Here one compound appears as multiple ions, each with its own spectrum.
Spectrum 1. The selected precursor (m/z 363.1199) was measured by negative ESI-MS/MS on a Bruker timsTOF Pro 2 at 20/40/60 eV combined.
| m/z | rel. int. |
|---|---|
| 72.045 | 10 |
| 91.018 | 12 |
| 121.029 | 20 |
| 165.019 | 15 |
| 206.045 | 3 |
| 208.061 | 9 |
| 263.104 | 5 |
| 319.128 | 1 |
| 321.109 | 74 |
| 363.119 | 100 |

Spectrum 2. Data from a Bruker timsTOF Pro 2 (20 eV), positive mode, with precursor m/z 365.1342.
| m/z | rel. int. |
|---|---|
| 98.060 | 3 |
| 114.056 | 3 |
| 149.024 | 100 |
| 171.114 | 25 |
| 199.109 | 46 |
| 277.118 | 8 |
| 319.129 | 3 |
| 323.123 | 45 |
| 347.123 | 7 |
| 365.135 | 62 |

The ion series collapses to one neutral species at 364.1272 from 363.1199 as [M-H]-, 364.1269 from 365.1342 as [M+H]+.
Q: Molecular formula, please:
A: C17H20N2O7
Q: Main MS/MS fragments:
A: from the [M+H]+ precursor, 323.123 C15H19N2O6+; 277.118 C14H17N2O4+; 199.109 C9H15N2O3+; 171.114 C8H15N2O2+; 149.024 C8H5O3+
Q: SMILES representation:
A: CC(=O)N(CC(=O)O)CC1CN(C(=O)c2ccc3c(c2)OCO3)CCO1
